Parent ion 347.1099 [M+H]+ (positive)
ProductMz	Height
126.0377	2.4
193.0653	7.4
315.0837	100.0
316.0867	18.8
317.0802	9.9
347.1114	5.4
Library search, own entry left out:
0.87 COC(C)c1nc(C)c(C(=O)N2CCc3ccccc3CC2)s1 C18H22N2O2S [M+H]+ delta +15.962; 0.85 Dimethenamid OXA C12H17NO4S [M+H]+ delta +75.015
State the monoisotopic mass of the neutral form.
346.1021
Candidate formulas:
C12H22ClF2N2O3P (+0.5 ppm), C14H22N2O4S2 (+1.5 ppm), C16H23ClO4S (+6.0 ppm); 94 CHNOPSFCl formulas within 10 ppm
Empirical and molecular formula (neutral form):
C14H22N2O4S2
Precursor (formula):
C14H23N2O4S2+
Loss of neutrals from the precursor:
CH4O (methanol) to 315.0837
Unsaturation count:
5
SMILES:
O=S1(=O)CCN(C(=O)c2sc(C(C)OC)nc2C)CC1(C)C
Substance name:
4-[2-(1-methoxyethyl)-4-methyl-1,3-thiazole-5-carbonyl]-2,2-dimethyl-1lambda6-thiomorpholine-1,1-dione
Which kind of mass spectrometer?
Bruker timsTOF Pro 2
CE:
20 eV
CCS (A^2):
182.9
